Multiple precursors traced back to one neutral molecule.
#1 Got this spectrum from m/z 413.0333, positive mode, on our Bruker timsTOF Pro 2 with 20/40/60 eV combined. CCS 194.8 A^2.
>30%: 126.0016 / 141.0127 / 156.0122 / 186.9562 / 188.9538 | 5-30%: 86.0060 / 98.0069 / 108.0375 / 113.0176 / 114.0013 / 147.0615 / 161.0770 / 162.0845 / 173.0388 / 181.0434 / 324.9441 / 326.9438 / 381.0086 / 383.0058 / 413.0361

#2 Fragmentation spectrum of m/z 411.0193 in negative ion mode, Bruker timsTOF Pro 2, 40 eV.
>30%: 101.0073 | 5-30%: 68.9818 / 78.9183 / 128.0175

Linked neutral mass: 412.0260 from 413.0333 as [M+H]+, 412.0266 from 411.0193 as [M-H]-
FORMULA: C17H18BrFN2O2S
FRAGMENTS: from the [M+H]+ precursor, 381.0086 C16H15BrFN2OS+; 186.9562 C7H5BrF+; 162.0845 C11H11F+; 161.0770 C11H10F+; 156.0122 C6H6NO2S+
SMILES: COCc1ncsc1C(=O)NC(CC1CC1)c1cc(F)cc(Br)c1
